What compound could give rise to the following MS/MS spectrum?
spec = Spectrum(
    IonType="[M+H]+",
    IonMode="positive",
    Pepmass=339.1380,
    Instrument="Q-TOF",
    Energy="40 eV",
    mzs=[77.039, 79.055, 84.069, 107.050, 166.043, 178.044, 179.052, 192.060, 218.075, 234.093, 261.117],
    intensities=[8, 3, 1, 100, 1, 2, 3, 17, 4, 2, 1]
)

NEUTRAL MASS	338.1300
FRAGMENTS	107.050 C7H7O+; 79.055 C6H7+; 77.039 C6H5+
FORMULA	C16H22N2O4S
GROUPS	amide; phenol; tertiary amine; benzene ring; piperazine
SMILES	O=C(C1CCS(=O)(=O)C1)N1CCN(Cc2cccc(O)c2)CC1
NAME	3-{4-[(3-hydroxyphenyl)methyl]piperazine-1-carbonyl}-1lambda6-thiolane-1,1-dione
